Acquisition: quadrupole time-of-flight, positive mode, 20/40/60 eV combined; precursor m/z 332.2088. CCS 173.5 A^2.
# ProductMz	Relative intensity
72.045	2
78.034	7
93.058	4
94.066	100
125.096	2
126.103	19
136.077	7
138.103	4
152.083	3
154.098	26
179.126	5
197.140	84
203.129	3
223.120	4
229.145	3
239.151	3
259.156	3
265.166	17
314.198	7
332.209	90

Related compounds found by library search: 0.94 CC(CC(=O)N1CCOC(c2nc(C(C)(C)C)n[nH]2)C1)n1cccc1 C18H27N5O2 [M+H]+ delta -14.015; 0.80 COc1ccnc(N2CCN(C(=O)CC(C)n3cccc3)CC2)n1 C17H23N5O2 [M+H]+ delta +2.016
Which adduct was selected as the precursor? [M+H]+
Neutral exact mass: 331.2008
Provide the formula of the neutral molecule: C17H25N5O2
Translate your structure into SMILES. c1cccn1C(C)CC(=O)N1CCOC(c2nc(CCC)n[nH]2)C1
